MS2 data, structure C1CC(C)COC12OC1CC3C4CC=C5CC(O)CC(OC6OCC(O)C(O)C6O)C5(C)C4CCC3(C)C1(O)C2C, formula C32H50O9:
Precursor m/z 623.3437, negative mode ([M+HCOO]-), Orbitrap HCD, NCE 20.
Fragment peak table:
{"peak_list": {"44.9979": 100, "71.0135": 21, "131.0344": 16, "623.3442": 20}}
